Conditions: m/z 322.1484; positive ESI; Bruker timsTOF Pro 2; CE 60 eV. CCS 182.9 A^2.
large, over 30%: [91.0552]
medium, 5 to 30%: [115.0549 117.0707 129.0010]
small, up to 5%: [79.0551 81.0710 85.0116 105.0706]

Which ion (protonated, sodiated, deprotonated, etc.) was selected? [M+H]+. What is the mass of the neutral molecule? 321.1399. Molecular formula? C17H23NO3S. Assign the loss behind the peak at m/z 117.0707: C8H15NO3S. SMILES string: O=C(NC1CCC(c2ccccc2)CC1)C1CCS(=O)(=O)C1.
